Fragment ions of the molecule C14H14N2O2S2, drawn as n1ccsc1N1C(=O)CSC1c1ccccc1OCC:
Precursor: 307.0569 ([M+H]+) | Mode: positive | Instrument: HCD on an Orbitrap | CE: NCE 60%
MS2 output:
58.995 4
79.054 16
95.049 5
101.017 23
103.054 10
105.070 100
107.049 8
111.001 9
113.017 27
126.996 45
127.032 37
129.012 14
133.065 10
151.021 13
156.989 41
184.984 6
